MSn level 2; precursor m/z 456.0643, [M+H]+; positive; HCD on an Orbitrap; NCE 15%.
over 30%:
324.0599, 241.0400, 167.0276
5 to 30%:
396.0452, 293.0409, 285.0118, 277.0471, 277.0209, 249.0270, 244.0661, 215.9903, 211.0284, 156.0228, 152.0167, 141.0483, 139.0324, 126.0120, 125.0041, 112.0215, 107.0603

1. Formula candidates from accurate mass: C16H17N5O7S2 (+0.2 ppm), C23H11FN5O3P (-2.9 ppm), C13H14F4N7O3PS (+3.9 ppm), C28H13N3S2 (+4.3 ppm), C15H14ClN7O8 (-4.9 ppm); 174 CHNOPSFCl formulas within 5 ppm
2. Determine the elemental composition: C16H17N5O7S2
3. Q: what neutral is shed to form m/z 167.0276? C9H11N3O6S
4. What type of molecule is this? Beta lactams
5. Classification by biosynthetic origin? Amino acids and Peptides / β-lactams / Cephalosporins
6. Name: cefotaxime
7. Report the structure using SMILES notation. N12C(=O)C(NC(=O)C(=NOC)c3csc(N)n3)C1SCC(COC(C)=O)=C2C(=O)O
